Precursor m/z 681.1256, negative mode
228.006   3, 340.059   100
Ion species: [2M-H]-. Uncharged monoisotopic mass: 341.0657. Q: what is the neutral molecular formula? C11H14F3N3O4S. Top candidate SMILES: Cn1cc(S(=O)(=O)NC2CCC(C(=O)O)C2)c(C(F)(F)F)n1. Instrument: Bruker timsTOF Pro 2. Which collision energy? 40 eV. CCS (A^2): 229.3.
